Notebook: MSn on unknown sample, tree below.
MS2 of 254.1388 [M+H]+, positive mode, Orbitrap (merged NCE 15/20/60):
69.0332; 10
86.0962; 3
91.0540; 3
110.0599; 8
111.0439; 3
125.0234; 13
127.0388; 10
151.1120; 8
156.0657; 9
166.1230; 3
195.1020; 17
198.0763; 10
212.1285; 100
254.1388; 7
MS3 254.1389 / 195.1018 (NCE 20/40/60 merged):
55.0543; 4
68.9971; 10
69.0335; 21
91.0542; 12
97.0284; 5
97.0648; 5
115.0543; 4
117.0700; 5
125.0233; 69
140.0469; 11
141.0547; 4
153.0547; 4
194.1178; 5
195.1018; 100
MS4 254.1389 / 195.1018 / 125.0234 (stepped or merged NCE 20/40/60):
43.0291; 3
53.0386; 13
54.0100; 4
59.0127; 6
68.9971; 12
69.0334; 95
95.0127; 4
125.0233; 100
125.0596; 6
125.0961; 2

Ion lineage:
C13H20NO4+, minus C2H5NO gives C11H15O3+, minus C5H10 gives C6H5O3+
{"formula": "C13H19NO4", "name": "Campyrone A", "smiles": "CCC(C)C(NC(C)=O)c1cc(OC)cc(=O)o1", "reported_from": "Aspergillus niger"}
